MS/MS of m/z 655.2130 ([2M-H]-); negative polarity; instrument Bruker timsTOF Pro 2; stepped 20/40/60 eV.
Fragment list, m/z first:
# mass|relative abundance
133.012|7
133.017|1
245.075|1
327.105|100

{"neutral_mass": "328.1106", "formula": "C15H16N6OS", "groups": "amide; tertiary amine; benzene ring; piperazine; thiophene", "smiles": "c1c(C(=O)N2CCN(Cc3nnn[nH]3)CC2)sc2ccccc12"}
